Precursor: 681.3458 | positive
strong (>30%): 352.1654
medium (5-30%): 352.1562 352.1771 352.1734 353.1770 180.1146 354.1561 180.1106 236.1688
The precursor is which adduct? [2M+Na]+. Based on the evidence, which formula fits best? C15H27N3O3S. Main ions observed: 180.1146 C9H14N3O+. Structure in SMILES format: c1nn(C(C)(C)C)cc1C(=O)N(CC)C(C)CS(=O)(=O)CC. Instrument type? Bruker timsTOF Pro 2. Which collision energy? stepped 20/40/60 eV. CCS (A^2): 255.9.
